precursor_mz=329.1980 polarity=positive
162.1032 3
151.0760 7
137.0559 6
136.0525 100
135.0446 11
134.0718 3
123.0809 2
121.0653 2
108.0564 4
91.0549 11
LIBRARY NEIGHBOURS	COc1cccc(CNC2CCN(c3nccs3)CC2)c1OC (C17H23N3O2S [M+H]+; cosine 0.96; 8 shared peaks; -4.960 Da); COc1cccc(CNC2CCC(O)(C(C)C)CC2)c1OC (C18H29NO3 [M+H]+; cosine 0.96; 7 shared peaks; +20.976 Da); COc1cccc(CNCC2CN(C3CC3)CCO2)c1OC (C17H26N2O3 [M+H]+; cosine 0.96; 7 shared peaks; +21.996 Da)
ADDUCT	[M+H]+
CANDIDATE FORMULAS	C12H30Cl2N6 (-0.5 ppm), C18H24N4O2 (+2.4 ppm), C13H30FN2O4P (-6.1 ppm), C11H29N4O5P (+9.6 ppm); 30 CHNOPSFCl formulas within 10 ppm
FORMULA	C18H24N4O2
FRAGMENTS	151.0760 C9H11O2+, 135.0446 C8H7O2+, 134.0718 C7H8N3+, 108.0564 C5H6N3+, 91.0549 C7H7+
GROUPS	methoxy, secondary amine, benzene ring, piperidine, pyrimidine
SMILES	COc1cccc(CNC2CCN(c3ncccn3)CC2)c1OC
NAME	N-[(2,3-dimethoxyphenyl)methyl]-1-(pyrimidin-2-yl)piperidin-4-amine
INSTRUMENT	Bruker timsTOF Pro 2
COLLISION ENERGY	40 eV
CCS	181.8
